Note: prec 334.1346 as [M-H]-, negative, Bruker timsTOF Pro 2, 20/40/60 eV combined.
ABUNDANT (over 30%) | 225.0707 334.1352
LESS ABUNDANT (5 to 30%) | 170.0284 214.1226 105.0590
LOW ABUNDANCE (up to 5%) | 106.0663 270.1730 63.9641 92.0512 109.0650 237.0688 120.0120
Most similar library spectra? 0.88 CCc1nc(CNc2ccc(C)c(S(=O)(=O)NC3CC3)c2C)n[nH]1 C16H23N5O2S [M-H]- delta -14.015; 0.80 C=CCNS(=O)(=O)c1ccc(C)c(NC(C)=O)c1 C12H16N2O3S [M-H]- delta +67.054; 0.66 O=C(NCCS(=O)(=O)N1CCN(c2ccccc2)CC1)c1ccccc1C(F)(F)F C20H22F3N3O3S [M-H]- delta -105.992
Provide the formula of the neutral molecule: C15H21N5O2S
Molecular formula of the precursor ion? C15H20N5O2S-
Neutral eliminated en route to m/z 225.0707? C5H7N3
Calculate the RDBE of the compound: 8
Structure, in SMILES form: C(C)c1nc(CNc2cccc(S(=O)(=O)NC3CC3)c2C)n[nH]1
